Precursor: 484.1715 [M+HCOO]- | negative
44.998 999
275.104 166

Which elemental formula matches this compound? C23H25N3O6
For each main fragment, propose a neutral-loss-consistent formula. 275.104 C14H15N2O4-
Which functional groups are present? amide; methoxy; benzene ring
Predicted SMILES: COc1cccc(CNC(=O)Cn2nc(-c3cc(OC)c(OC)c(OC)c3)ccc2=O)c1
Which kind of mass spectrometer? Orbitrap ID-X
CE: 20% (normalized)
